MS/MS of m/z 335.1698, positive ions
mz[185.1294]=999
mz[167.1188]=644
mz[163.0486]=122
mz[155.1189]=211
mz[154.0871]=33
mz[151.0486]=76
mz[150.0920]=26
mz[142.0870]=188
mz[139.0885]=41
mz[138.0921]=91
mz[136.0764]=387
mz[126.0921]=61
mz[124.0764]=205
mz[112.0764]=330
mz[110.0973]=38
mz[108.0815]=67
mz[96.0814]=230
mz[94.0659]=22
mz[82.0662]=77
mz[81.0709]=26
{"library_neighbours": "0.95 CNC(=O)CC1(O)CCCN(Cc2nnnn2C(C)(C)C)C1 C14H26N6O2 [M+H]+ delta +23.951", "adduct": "[M+H]+", "candidate_formulas": "C11H22F4N4O3 (-0.8 ppm), C18H29Cl2F (-1.5 ppm), C14H21F3N4O2 (+2.6 ppm), C13H26ClF3N2O2 (-2.9 ppm), C20H19FN4 (+9.4 ppm); 37 CHNOPSFCl formulas within 10 ppm", "formula": "C14H21F3N4O2", "precursor_ion": "C14H22F3N4O2+", "smiles": "CNC(=O)CC1(O)CCCN(Cc2nccn2CC(F)(F)F)C1", "instrument": "Bruker timsTOF Pro 2", "collision_energy": "40 eV", "ccs": "169.8"}
